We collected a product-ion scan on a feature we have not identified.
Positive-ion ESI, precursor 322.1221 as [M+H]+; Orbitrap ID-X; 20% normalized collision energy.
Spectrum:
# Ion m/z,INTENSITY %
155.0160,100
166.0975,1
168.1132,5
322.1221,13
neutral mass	321.1147
precursor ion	C15H20N3O3S+
fragments	168.1132 C8H14N3O+, 155.0160 C7H7O2S+
formula	C15H19N3O3S
rdbe	8
groups	carboxylic acid, tertiary amine, piperidine, thiophene
smiles	C1C(c2nc(C)no2)CCCN1Cc1cc(C(=O)O)sc1C
